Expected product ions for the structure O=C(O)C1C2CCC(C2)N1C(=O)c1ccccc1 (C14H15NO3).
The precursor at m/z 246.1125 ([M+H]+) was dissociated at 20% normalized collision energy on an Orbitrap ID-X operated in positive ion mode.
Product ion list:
(96.0804 32) = C6H10N+
(105.0332 100) = C7H5O+
(200.1068 70) = C13H14NO+
(246.1122 29) = C14H16NO3+
